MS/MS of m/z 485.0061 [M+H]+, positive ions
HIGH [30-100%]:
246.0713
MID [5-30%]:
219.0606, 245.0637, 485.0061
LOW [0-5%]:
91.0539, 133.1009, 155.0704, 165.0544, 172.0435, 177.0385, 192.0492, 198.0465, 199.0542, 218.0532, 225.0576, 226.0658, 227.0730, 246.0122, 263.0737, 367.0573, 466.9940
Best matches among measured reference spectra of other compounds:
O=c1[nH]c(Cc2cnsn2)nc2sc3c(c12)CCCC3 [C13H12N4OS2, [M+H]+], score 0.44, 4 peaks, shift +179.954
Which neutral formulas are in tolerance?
C13H16ClF3N2O8S2 (-0.1 ppm), C25H9FN2O4S2 (+0.1 ppm), C10H8ClF6N8O4P (-2.2 ppm), C16H6F6N2O9 (+2.2 ppm), C19H12Cl2F2N4O3S (+2.7 ppm); 262 CHNOPSFCl formulas within 5 ppm
MolecularFormula:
C19H12Cl2F2N4O3S
Which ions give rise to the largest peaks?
245.0637 C12H7F2N4+
Assigned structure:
c1c(Cl)cc(CO)c(Cl)c1S(=O)(=O)Nc1ccc(F)c(C#Cc2cnc(N)nc2)c1F
Compound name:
GCN2-IN-6
Instrument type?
Orbitrap ID-X
Which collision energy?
stepped or merged NCE 20/45/60
